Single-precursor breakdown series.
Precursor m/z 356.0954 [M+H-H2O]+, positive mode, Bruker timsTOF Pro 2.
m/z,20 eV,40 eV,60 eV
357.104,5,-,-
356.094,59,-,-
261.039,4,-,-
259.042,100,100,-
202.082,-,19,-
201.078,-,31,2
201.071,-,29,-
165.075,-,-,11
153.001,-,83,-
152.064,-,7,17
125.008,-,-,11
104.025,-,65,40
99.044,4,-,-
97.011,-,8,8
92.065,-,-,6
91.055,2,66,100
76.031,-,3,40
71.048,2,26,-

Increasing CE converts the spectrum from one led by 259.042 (C14H11O3S+) to one led by 91.055 (C7H7+).
Fragments	259.042 C14H11O3S+, 201.078 C12H11NO2+, 153.001 C7H5O2S+, 104.025 C7H4O+, 91.055 C7H7+, 76.031 C6H4+, 71.048 C4H7O+
Formula	C19H19NO5S
Smiles	O=C(NC1CC(C(=O)O)C1)c1cccc(S(=O)(=O)Cc2ccccc2)c1
Name	(1s,3s)-3-(3-phenylmethanesulfonylbenzamido)cyclobutane-1-carboxylic acid
